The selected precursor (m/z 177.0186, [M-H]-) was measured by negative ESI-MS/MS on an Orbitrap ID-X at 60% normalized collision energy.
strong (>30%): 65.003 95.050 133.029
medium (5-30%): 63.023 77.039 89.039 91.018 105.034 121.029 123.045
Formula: C9H6O4
Smiles: c12c(O)cccc1occ2C(=O)O
Name: 4-hydroxybenzofuran-3-carboxylic Acid
